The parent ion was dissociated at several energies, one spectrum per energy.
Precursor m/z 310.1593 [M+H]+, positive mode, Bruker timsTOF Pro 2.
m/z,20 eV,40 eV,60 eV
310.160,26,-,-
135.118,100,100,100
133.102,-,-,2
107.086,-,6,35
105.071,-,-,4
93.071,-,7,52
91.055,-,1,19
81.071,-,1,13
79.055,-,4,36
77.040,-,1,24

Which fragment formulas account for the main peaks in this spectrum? 135.118 C10H15+, 107.086 C8H11+, 93.071 C7H9+, 81.071 C6H9+, 79.055 C6H7+. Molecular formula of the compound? C15H23N3O2S. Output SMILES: Cc1nc(S(=O)(=O)NC23CC4CC(CC(C4)C2)C3)cn1C.
